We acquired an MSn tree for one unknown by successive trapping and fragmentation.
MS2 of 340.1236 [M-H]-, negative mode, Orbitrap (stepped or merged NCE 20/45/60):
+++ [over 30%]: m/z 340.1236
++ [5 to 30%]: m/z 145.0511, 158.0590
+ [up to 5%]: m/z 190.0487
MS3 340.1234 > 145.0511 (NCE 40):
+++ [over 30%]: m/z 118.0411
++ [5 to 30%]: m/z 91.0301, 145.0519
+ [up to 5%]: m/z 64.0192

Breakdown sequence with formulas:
C17H18N5OS- -(C10H13NOS)-> C7H5N4-
- Predicted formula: C17H19N5OS
- Any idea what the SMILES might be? c1cnc2ncnc(NCC(c3ccsc3)N3CCOCC3)c2c1
